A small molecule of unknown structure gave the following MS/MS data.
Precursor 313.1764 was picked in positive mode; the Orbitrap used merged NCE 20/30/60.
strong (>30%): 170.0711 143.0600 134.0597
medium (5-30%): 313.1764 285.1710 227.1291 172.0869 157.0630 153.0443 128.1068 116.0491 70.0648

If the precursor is [M+H]+, then M = 313.1764 - 1.0073 = 312.1691 Da.
5 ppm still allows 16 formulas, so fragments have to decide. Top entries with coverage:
C12H25FN2O6 -1.7 ppm, 11%
C15H24N2O5 +1.9 ppm, 25%
C16H20N6O -2.4 ppm, 100%
C13H29FN2OS2 -4.5 ppm, 21%
C10H25ClN6O3 +4.7 ppm, 11%
Top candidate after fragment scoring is C16H20N6O at -2.4 ppm with RDBE 10.
Reading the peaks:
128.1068 C7H14NO+, loss of C9H7N5
70.0648 C4H8N+, loss of C12H13N5O
Assign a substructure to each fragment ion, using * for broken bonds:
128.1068 *CN1CC(C)OC(C)C1
Formula C16H20N6O - structure CC1CN(Cc2cn(-c3ccc4nc[nH]c4c3)nn2)CC(C)O1.
